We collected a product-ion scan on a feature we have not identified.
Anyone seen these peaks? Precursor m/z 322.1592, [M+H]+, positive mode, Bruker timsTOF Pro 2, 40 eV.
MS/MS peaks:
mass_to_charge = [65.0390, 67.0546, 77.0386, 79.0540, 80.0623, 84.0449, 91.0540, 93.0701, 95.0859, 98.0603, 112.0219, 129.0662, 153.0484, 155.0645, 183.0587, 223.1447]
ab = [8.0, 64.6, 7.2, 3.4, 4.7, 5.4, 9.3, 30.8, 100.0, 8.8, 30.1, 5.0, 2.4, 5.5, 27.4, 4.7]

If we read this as [M+H]+, the neutral should be 322.1592 - 1.0073 = 321.1519 Da.
There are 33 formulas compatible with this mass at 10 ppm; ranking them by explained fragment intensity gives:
C13H24FN3O3S -1.0 ppm, 100%
C16H23N3O2S +2.6 ppm, 100%
C9H20FN9OS +7.4 ppm, 98%
Tie-break: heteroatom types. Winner C16H23N3O2S (+2.6 ppm, RDBE 7); runner-up C13H24FN3O3S needs more element kinds.
Explained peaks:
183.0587 C8H11N2OS+, loss of C8H13NO
112.0219 C5H6NS+, loss of C11H18N2O2
98.0603 C5H8NO+, loss of C11H16N2OS
95.0859 C7H11+, loss of C9H13N3O2S
93.0701 C7H9+, loss of C9H15N3O2S
91.0540 C7H7+, loss of C9H17N3O2S
77.0386 C6H5+, loss of C10H19N3O2S
67.0546 C5H7+, loss of C11H17N3O2S
65.0390 C5H5+, loss of C11H19N3O2S
Observed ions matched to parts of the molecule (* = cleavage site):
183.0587 *CN1CCOC(c2nccs2)C1
112.0219 *CC(*)c1nccs1
95.0859 *C(C1CC1)C1CC1
93.0701 *C(C1CC1)C1CC1
Record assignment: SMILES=O=C(CN1CCOC(c2nccs2)C1)NC(C1CC1)C1CC1; formula=C16H23N3O2S
